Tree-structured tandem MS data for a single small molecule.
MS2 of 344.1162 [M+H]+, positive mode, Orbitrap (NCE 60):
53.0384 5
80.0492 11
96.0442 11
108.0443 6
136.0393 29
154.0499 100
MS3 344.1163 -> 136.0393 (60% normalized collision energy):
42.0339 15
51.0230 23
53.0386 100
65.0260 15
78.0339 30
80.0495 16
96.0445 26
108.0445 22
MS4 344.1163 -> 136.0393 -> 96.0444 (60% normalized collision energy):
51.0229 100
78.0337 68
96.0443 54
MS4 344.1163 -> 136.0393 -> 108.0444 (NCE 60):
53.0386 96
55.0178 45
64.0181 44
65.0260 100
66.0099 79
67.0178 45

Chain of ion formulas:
C18H19ClN3O2+ -(C11H13ClN2)-> C7H6NO2+ -(C2O)-> C5H6NO+
C18H19ClN3O2+ -(C11H13ClN2)-> C7H6NO2+ -(CO)-> C6H6NO+
Formula: C18H18ClN3O2
Smiles: Cn1cccc(C(=O)N2CCN(C3CC3)c3ccc(Cl)cc32)c1=O
